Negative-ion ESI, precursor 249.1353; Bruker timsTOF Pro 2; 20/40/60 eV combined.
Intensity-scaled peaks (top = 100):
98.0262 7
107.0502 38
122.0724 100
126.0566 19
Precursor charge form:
[M-H]-
Neutral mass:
250.1430
Molecular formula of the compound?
C12H18N4O2
Fragment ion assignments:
126.0566 C6H8NO2-; 122.0724 C6H8N3-; 98.0262 C4H4NO2-
Canonical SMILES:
CCc1ncc(NC(=O)NC2(CO)CCC2)cn1
